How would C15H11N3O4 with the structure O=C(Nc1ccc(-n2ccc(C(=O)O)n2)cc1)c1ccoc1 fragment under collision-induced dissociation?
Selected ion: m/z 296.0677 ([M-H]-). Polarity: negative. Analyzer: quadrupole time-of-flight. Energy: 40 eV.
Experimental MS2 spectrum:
strong (>30%): 157.061 158.069 184.052
medium (5-30%): 130.065 133.040 141.045 201.067 252.079
CCS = 170.1
